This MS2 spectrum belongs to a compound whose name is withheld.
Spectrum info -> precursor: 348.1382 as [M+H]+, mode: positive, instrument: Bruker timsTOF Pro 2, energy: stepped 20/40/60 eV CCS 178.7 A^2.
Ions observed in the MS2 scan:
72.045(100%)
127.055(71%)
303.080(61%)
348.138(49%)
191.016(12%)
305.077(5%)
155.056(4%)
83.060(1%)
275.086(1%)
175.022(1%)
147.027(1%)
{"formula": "C17H21N3O3S", "rdbe": "9", "smiles": "C(=O)(N(C)C)N1CCN(S(=O)(=O)c2ccc3ccccc3c2)CC1"}
